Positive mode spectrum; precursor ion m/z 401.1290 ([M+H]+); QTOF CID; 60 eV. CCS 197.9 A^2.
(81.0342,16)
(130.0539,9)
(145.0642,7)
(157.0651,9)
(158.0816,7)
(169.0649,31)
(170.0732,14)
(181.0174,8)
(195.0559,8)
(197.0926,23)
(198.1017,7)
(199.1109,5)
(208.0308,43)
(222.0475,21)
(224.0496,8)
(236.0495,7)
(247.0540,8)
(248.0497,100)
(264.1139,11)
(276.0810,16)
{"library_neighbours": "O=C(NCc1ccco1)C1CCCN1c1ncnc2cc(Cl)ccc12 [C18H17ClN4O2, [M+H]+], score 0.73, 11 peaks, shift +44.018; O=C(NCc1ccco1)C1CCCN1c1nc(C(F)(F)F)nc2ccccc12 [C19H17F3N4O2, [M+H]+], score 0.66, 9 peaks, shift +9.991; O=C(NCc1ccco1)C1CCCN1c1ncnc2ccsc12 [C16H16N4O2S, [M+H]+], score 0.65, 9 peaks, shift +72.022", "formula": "C19H20N4O4S", "fragments": "276.0810 C13H14N3O2S+; 130.0539 C8H6N2+; 81.0342 C5H5O+", "smiles": "CS(=O)(=O)c1ccc2ncnc(N3CCCC3C(=O)NCc3ccco3)c2c1"}
